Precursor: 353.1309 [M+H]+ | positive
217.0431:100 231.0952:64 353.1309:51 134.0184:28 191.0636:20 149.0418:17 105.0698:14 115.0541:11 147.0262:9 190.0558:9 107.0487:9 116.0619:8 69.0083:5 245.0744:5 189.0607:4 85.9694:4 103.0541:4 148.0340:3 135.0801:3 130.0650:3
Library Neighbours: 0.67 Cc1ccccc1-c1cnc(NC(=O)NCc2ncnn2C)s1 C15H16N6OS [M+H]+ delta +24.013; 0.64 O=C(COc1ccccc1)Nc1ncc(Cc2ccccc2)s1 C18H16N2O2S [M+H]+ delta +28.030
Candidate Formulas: C20H20N2O2S (-2.6 ppm), C12H19ClF2N6O2 (+2.9 ppm), C13H25F4O2PS (-3.6 ppm), C28H16 (-4.5 ppm), C16H23ClF2O4 (-4.7 ppm); 45 CHNOPSFCl formulas within 5 ppm
Formula: C20H20N2O2S
Fragments: 231.0952 C13H15N2S+, 217.0431 C11H9N2OS+, 191.0636 C10H11N2S+
Smiles: CCC(Oc1ccccc1)C(=O)Nc1nc(-c2ccccc2)c(C)s1
Instrument: Orbitrap ID-X, MSn scans merged into one pseudo-MS2
Collision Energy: stepped or merged NCE 20/30/40/60
